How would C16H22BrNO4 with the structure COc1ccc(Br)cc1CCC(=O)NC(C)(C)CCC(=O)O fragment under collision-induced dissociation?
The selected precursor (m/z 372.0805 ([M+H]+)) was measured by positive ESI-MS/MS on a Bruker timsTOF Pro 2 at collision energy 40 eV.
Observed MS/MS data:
{69.070, 10} = C5H9+;{92.063, 4} = C7H8+;{97.066, 20} = C6H9O+;{104.063, 3} = C8H8+;{114.092, 51} = C6H12NO+;{115.076, 16} = C6H11O2+;{119.050, 4} = C8H7O+;{120.058, 4} = C8H8O+;{132.102, 3} = C6H14NO2+;{134.074, 12} = C9H10O+;{168.966, 12} = C7H6Br+;{170.981, 4} = C7H8Br+;{197.967, 4} = C8H7BrO+;{198.976, 100} = C8H8BrO+;{212.992, 36} = C9H10BrO+;{242.984, 3}
CCS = 179.0
